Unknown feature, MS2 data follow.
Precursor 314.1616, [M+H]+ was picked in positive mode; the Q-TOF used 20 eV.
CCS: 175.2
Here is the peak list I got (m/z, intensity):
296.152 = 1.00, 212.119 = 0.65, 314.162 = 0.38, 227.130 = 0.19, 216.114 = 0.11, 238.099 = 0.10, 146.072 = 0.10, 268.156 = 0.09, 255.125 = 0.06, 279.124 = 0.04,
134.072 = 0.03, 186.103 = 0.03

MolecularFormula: C16H19N5O2. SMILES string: C1CCN(c2nc(C)ccc2C#N)CC1(O)Cc1nc(C)no1.
